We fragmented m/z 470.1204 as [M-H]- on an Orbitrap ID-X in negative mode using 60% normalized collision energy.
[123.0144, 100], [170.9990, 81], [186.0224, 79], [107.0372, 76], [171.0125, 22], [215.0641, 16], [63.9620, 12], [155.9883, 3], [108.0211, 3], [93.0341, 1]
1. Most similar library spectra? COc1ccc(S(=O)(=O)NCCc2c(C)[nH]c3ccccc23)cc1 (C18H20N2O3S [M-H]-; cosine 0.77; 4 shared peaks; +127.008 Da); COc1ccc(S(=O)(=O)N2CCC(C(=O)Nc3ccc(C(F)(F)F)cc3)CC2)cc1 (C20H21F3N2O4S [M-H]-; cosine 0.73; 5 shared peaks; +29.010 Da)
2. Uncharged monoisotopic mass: 471.1286
3. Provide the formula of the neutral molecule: C23H25N3O4S2
4. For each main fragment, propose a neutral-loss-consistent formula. 215.0641 C12H11N2S-, 186.0224 C7H8NO3S-, 170.9990 C6H5NO3S-, 123.0144 C6H5NS-, 63.9620 O2S-
5. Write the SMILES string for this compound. COc1ccc(S(=O)(=O)NCCCC(=O)Nc2ccc(Sc3ccc(N)cc3)cc2)cc1
6. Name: BI-6C9
